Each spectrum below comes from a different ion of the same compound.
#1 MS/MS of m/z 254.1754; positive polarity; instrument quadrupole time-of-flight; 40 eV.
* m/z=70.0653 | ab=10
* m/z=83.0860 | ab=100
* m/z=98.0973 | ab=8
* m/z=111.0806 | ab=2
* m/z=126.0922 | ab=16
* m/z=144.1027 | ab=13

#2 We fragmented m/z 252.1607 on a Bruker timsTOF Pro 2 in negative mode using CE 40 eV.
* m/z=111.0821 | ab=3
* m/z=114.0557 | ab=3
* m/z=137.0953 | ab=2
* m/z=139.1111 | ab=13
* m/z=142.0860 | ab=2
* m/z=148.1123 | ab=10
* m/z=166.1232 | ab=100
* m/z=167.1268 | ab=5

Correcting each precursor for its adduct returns 253.1681 from 254.1754 as [M+H]+, 253.1680 from 252.1607 as [M-H]-.
Based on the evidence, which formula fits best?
C14H23NO3
Fragment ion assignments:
from the [M+H]+ precursor, 144.1027 C7H14NO2+, 126.0922 C7H12NO+, 98.0973 C6H12N+, 83.0860 C6H11+, 70.0653 C4H8N+
Suggested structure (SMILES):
CC(CN(C(=O)C1CCCCC1)C1CC1)C(=O)O
